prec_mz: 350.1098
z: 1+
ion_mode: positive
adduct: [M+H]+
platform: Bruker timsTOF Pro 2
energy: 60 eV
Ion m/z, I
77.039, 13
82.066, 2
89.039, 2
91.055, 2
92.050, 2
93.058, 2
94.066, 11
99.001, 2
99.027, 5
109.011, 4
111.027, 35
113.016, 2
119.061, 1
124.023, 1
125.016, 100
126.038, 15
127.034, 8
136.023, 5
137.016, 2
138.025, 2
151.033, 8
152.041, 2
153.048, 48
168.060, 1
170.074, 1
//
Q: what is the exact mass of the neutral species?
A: 349.1016
Q: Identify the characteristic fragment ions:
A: 125.016 = chlorobenzyl; 77.039 = phenyl
Q: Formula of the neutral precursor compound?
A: C17H20ClN3OS
Q: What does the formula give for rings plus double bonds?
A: 9
Q: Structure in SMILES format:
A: CC(C)(C(=O)NC1CCc2nc(N)sc2C1)c1ccc(Cl)cc1
